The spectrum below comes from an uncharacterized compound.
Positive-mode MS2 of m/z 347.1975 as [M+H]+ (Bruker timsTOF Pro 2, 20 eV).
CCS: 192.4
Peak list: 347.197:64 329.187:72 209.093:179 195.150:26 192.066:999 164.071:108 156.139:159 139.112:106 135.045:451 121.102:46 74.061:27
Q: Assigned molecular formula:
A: C19H26N2O4
Q: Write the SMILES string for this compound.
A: COc1ccccc1C(=O)NCC(=O)NC1CCOC2(CCCC2)C1
Q: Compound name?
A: 2-[(2-methoxyphenyl)formamido]-N-{6-oxaspiro[4.5]decan-9-yl}acetamide
